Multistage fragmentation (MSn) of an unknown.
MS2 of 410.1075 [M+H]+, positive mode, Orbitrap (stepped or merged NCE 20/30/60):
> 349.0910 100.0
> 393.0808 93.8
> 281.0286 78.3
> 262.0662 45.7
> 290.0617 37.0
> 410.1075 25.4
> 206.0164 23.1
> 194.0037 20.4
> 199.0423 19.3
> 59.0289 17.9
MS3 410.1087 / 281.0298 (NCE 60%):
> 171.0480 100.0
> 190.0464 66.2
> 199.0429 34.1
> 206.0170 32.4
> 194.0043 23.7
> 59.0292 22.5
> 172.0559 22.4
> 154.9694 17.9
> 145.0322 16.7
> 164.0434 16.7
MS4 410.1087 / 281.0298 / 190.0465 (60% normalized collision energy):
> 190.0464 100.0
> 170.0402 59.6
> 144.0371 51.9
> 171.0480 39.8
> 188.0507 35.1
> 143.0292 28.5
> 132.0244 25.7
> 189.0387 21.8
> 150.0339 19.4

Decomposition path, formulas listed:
C19H19ClF2N3O3+, minus C6H11NO2 gives C13H8ClF2N2O+
Question: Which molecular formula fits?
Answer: C19H18ClF2N3O3
Question: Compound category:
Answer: Quinoline carboxylic acids
Question: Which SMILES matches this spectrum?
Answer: NC1CN(c2c(F)cc3c(=O)c(C(=O)O)cn(C4CC4F)c3c2Cl)CC12CC2
Question: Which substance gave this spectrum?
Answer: Sitafloxacin
